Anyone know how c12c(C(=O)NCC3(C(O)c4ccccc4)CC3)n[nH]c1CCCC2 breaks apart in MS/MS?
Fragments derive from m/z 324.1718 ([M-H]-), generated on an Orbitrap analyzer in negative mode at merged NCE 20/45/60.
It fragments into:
324.171, 100; 121.077, 43; 246.124, 11; 41.998, 10; 164.082, 8; 176.082, 6; 119.061, 5; 130.042, 5; 145.065, 4
